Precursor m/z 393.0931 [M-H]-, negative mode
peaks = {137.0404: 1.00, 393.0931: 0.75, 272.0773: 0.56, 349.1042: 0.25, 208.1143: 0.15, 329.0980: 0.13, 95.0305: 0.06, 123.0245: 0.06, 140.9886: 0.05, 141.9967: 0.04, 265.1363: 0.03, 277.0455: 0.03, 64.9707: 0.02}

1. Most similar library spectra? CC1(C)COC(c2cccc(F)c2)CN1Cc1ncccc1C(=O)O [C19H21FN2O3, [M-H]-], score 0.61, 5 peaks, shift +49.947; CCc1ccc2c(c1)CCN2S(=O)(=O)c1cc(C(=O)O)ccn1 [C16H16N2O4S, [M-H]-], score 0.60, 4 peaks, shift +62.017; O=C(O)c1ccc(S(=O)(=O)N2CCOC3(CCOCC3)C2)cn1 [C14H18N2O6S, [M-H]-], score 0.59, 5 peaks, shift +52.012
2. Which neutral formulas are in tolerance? C23H20Cl2N2 (+0.1 ppm), C18H19FN2O5S (+1.3 ppm), C13H23ClN6O2S2 (-2.2 ppm); 190 CHNOPSFCl formulas within 10 ppm
3. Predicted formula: C18H19FN2O5S
4. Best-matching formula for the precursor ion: C18H18FN2O5S-
5. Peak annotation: 349.1042 C17H18FN2O3S-, 272.0773 C12H15FNO3S-, 137.0404 C8H6FO-
6. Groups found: carboxylic acid; sulfonamide; benzene ring; pyridine; morpholine; aryl fluoride
7. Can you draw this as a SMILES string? CC1(C)COC(c2cccc(F)c2)CN1S(=O)(=O)c1cncc(C(=O)O)c1
8. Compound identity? 5-{[2-(3-fluorophenyl)-5,5-dimethylmorpholin-4-yl]sulfonyl}pyridine-3-carboxylic acid
9. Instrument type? Bruker timsTOF Pro 2
10. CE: 20/40/60 eV combined
11. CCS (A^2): 188.5
